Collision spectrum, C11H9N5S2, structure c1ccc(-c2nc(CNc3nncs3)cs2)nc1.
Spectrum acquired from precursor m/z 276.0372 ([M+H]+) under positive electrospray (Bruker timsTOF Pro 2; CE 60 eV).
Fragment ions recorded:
70.9953:79 78.0341:47[C5H4N+] 104.0499:3 105.0453:100 131.0605:7 175.0338:8[C9H7N2S+]
CCS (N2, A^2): 155.6
